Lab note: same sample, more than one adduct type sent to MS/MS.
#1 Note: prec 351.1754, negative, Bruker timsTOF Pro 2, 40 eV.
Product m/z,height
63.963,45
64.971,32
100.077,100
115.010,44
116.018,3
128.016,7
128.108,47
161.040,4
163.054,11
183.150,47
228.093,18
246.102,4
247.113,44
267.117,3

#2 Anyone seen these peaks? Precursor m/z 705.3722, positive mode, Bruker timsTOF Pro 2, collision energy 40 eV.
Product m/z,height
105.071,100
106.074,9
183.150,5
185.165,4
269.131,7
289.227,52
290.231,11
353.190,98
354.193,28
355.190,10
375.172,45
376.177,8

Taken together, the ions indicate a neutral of 352.1827 from 351.1754 as [M-H]-, 352.1825 from 705.3722 as [2M+H]+.
Suggest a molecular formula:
C18H28N2O3S
Main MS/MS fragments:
from the [2M+H]+ precursor, 269.131 C13H21N2O2S+, 185.165 C10H21N2O+, 183.150 C10H19N2O+, 105.071 C8H9+
In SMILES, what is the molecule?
CC(C)CC(=O)N1CCC(NS(=O)(=O)Cc2ccccc2C)CC1
